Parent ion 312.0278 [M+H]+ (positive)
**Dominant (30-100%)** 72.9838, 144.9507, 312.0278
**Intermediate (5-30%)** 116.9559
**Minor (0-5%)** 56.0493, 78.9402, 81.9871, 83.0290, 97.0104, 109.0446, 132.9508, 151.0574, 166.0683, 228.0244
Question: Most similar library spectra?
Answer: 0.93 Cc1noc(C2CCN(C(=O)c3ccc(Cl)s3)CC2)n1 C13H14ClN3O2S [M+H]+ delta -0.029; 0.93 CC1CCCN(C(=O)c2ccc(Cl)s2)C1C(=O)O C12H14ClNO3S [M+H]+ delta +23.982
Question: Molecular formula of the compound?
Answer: C14H14ClNOS2
Question: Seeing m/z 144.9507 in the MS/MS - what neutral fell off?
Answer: C9H13NS
Question: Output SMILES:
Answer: O=C(c1ccc(Cl)s1)N1CCC(c2ccsc2)CC1
Question: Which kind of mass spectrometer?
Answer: Orbitrap ID-X, MSn scans merged into one pseudo-MS2
Question: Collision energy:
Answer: NCE 20/30/40/60 merged
